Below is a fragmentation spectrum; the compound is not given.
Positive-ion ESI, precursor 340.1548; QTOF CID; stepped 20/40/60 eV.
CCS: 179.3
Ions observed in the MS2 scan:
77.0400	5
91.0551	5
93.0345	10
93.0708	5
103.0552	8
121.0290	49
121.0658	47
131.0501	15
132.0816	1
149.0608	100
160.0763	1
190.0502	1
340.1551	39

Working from [M+K]+: M = 340.1548 - 38.9632 = 301.1916 Da.
10 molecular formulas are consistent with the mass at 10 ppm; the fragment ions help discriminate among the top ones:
C15H28ClN3O -1.5 ppm, 63%
C16H23N5O +4.6 ppm, 100%
C16H31NS2 +6.1 ppm, 62%
C13H27N5OS -6.6 ppm, 90%
Fragments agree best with C16H23N5O, which has 8 rings plus double bonds and a +4.6 ppm error.
Consistent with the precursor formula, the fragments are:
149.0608 C7H12KN+, loss of C9H11N4O
121.0290 C5H8KN+, loss of C11H15N4O
93.0708 C7H9+, loss of C9H14KN5O
91.0551 C7H7+, loss of C9H16KN5O
77.0400 C6H5+, loss of C10H18KN5O
In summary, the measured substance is OCC1CCCCN(Cc2cn(Cc3cccnc3)nn2)C1, of composition C16H23N5O.
